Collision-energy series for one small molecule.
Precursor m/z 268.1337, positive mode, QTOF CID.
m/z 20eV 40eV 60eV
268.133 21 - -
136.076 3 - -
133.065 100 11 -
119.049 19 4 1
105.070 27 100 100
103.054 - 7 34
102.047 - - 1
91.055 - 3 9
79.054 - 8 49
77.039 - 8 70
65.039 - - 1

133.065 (C9H9O+) is most intense at low collision energy but is overtaken by 105.070 (C8H9+) at high collision energy.
Q: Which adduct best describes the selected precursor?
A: [M+H]+
Q: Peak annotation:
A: 133.065 C9H9O+; 119.049 C8H7O+; 105.070 C8H9+; 103.054 C8H7+; 79.054 C6H7+; 77.039 C6H5+
Q: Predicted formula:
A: C17H17NO2
Q: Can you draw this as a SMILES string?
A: Cc1ccccc1C(=O)NCc1ccc2c(c1)COC2
Q: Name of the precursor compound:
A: N-[(1,3-dihydro-2-benzofuran-5-yl)methyl]-2-methylbenzamide
